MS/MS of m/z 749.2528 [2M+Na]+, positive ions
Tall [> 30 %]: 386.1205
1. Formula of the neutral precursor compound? C17H16F3N5O
2. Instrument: Bruker timsTOF Pro 2
3. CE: 40 eV
4. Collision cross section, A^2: 246.3
